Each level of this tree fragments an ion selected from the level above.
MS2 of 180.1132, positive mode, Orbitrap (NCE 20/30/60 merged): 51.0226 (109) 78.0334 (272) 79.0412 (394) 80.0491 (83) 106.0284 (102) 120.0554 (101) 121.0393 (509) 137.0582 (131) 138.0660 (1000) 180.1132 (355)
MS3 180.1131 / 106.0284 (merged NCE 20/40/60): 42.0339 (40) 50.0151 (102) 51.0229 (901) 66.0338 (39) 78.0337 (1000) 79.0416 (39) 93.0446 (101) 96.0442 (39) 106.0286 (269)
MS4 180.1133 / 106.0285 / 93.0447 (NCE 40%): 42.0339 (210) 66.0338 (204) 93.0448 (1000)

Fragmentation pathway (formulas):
C9H14N3O+, minus C3H10N2 gives C6H4NO+
Selected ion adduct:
[M+H]+
Q: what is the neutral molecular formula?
C9H13N3O
Compound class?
Pyridinecarboxylic acids and derivatives
Compound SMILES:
CC(C)NNC(=O)c1ccncc1
Which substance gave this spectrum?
iproniazid
